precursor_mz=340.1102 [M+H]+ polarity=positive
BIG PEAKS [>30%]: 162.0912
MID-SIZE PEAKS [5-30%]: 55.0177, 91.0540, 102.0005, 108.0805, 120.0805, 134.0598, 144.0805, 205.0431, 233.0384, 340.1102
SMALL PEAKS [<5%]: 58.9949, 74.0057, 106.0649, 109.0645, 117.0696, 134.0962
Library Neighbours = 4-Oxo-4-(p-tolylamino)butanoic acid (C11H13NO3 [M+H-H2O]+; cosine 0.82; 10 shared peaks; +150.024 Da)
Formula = C18H17N3O2S
Fragments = 233.0384 C11H9N2O2S+; 162.0912 C10H12NO+; 108.0805 C7H10N+
Smiles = Cc1ccccc1NC(=O)CCSc1nnc(-c2ccccc2)o1
Instrument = Orbitrap ID-X
Collision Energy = NCE 15/20/60 merged
